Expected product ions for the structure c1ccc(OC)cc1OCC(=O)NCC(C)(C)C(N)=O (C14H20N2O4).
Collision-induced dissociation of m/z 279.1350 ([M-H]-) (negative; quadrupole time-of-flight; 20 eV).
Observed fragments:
144.066 999
123.045 843
279.135 394
222.115 278
74.025 257
86.061 168
221.130 156
261.125 141
203.119 99
108.022 84
87.045 66
115.086 32
180.066 22
126.056 21
